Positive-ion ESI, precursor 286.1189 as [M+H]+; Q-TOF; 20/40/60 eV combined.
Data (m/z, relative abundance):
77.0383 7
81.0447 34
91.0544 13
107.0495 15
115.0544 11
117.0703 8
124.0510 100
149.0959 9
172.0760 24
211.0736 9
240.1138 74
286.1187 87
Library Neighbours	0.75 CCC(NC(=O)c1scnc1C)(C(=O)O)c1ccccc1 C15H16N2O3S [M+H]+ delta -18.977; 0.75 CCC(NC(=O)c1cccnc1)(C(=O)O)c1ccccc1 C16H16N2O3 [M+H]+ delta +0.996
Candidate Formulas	C15H15N3O3 (+1.0 ppm), C12H16FN3O4 (-3.0 ppm), C8H20FN5OS2 (+8.0 ppm); 29 CHNOPSFCl formulas within 10 ppm
Formula	C15H15N3O3
Fragments	240.1138 C14H14N3O+; 172.0760 C11H10NO+; 149.0959 C10H13O+; 124.0510 C5H6N3O+; 115.0544 C9H7+; 107.0495 C7H7O+; 91.0544 C7H7+; 81.0447 C4H5N2+
Diagnostic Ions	77.0383 = phenyl
Smiles	CCC(NC(=O)c1ccnnc1)(C(=O)O)c1ccccc1
